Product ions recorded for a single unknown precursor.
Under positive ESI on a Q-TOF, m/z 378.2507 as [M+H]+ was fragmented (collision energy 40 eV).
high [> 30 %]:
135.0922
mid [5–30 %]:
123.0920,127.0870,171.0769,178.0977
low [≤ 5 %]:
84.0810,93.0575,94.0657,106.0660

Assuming [M+H]+, what neutral mass results? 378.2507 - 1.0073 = 377.2434 Da.
Of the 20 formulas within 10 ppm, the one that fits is C19H31N5O3 (+1.9 ppm, RDBE 7).
Peak-by-peak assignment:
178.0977 C9H12N3O+, loss of C10H20N2O2
171.0769 C7H11N2O3+, loss of C12H21N3
135.0922 C8H11N2+, loss of C11H21N3O3
127.0870 C6H11N2O+, loss of C13H21N3O2
123.0920 C7H11N2+, loss of C12H21N3O3
Suggested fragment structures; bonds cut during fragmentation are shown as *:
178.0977 *C(=O)NCc1ccc(N(C)C)nc1
171.0769 *OC(=O)NC1CCCN(C(*)=O)C1
135.0922 *Cc1ccc(N(C)C)nc1
123.0920 *c1ccc(N(C)C)nc1
Thus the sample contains tert-butyl N-[1-({[6-(dimethylamino)pyridin-3-yl]methyl}carbamoyl)piperidin-3-yl]carbamate (C19H31N5O3), drawn as C1(NC(=O)OC(C)(C)C)CCCN(C(=O)NCc2ccc(N(C)C)nc2)C1.
